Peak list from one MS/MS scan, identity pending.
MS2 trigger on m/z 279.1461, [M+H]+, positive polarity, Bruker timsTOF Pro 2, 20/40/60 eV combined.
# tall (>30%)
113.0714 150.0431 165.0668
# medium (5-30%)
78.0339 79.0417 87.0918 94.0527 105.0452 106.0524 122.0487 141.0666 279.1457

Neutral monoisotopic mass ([M+H]+): 279.1461 - 1.0073 = 278.1388 Da
Considering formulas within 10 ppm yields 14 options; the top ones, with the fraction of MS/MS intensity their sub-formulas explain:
C10H19FN4O4 -0.8 ppm, 33%
C13H18N4O3 +3.4 ppm, 100%
C8H19ClN8O +6.4 ppm, 88%
C8H16F2N8O -9.7 ppm, 34%
The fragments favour C13H18N4O3 (+3.4 ppm; RDBE 7).
What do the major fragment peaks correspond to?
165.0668 C8H9N2O2+, loss of C5H10N2O
150.0431 C7H6N2O2+, loss of C6H13N2O
141.0666 C6H9N2O2+, loss of C7H10N2O
113.0714 C5H9N2O+, loss of C8H10N2O2
106.0524 C6H6N2+, loss of C7H13N2O3
105.0452 C6H5N2+, loss of C7H14N2O3
87.0918 C4H11N2+, loss of C9H8N2O3
Substructures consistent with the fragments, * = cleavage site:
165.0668 *C(=O)Nc1cc(C)cnc1OC
141.0666 *C(=O)N1CCNC(=O)C1C
113.0714 *N1CCNC(=O)C1C
106.0524 *Nc1cc(C)cnc1*
What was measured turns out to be C1(=O)NCCN(C(=O)Nc2cc(C)cnc2OC)C1C, i.e. C13H18N4O3.
